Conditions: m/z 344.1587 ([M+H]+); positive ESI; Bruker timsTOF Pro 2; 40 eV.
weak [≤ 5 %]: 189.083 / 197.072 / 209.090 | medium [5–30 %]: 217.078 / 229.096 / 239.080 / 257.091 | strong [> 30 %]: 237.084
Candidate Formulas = C16H20F3N3O2 (+1.9 ppm), C15H25ClF3NO2 (-3.4 ppm), C19H19F2N3O (+5.3 ppm), C11H21N9O2S (-7.2 ppm); 52 CHNOPSFCl formulas within 10 ppm
Formula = C16H20F3N3O2
Smiles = CC1CN(c2ncccc2C(F)(F)F)CC1C(=O)N1CCOCC1
Name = 4-[(3S,4S)-4-methyl-1-[3-(trifluoromethyl)pyridin-2-yl]pyrrolidine-3-carbonyl]morpholine
